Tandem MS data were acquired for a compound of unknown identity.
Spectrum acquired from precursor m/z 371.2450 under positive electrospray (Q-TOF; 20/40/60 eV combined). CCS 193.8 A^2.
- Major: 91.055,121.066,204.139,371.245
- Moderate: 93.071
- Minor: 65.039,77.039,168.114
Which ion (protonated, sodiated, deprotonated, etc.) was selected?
[M+H]+
What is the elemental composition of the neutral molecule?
C21H30N4O2
Structure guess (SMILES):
COc1ccccc1CN1CCCC(n2ncc(N(C)C(C)C)cc2=O)C1
